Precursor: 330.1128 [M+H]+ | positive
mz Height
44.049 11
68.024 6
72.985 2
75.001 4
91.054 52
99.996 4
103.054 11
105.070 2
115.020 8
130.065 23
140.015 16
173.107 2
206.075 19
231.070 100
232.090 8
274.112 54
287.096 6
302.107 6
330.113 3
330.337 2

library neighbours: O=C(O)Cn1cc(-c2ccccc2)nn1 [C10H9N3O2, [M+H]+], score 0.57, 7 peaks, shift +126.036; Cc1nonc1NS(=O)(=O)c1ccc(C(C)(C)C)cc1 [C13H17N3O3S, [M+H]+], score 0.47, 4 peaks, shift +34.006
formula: C14H15N7OS
fragments: 206.075 C10H12N3S+; 103.054 C8H7+; 91.054 C7H7+
smiles: s1c(CCc2ccccc2)nnc1NC(=O)C(C)n1cnnn1
instrument: Orbitrap ID-X
collision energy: NCE 15/20/60 merged
